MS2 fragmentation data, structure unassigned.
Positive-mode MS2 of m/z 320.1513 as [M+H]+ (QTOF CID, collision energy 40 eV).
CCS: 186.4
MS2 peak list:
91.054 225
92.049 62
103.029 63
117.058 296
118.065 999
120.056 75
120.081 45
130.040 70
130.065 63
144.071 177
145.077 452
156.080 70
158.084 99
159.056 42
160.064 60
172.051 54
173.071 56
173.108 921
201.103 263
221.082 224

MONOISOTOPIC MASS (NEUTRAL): 319.1433
Molecular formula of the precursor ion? C18H18N5O+
Formula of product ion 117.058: C8H7N+
What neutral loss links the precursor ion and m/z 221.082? C5H9NO
Give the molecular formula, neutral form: C18H17N5O
functional_groups: lactam; aniline nitrogen; nitrile; pyridine
Connectivity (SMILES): N#Cc1ccc(NC2CC(=O)N(C3CC3)C2c2cccnc2)nc1
